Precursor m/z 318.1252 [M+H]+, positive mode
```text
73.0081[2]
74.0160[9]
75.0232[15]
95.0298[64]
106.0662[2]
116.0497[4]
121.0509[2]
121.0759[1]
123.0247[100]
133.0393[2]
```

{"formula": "C16H16FN3O3", "smiles": "O=C(O)c1cn[nH]c1C1CCCCN1C(=O)c1ccccc1F", "name": "5-[1-(2-fluorobenzoyl)piperidin-2-yl]-1H-pyrazole-4-carboxylic acid", "instrument": "Bruker timsTOF Pro 2", "collision_energy": "60 eV", "ccs": "166.7"}
